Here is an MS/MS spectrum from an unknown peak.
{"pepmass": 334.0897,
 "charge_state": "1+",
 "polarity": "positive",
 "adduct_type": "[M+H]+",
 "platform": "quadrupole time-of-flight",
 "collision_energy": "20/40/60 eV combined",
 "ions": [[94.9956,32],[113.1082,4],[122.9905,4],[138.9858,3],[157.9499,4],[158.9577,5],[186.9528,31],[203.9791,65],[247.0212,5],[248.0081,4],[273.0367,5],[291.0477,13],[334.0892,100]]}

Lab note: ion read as [M+H]+, so M = 334.0897 - 1.0073 = 333.0824 Da.
75 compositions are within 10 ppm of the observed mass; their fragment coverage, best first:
C12H19N3O4S2 +2.2 ppm, 98%
C10H19ClF2N3O3P +1.1 ppm, 96%
C11H19Cl2F2N3O2 +0.6 ppm, 95%
C12H17ClFN5OS -0.6 ppm, 95%
Tie-break: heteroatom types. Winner C12H19N3O4S2 (+2.2 ppm, RDBE 5); runner-up C10H19ClF2N3O3P needs more element kinds.
My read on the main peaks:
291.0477 C10H15N2O4S2+, loss of C2H5N
273.0367 C10H13N2O3S2+, loss of C2H7NO
247.0212 C8H11N2O3S2+, loss of C4H9NO
203.9791 C6H6NO3S2+, loss of C6H14N2O
186.9528 C6H3O3S2+, loss of C6H17N3O
158.9577 C5H3O2S2+, loss of C7H17N3O2
122.9905 C6H3OS+, loss of C6H17N3O3S
113.1082 C6H13N2+, loss of C6H7NO4S2
94.9956 C5H3S+, loss of C7H17N3O4S
Best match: Cc1sc(C(=O)N2CCN(CCO)CC2)cc1S(N)(=O)=O [C12H19N3O4S2]
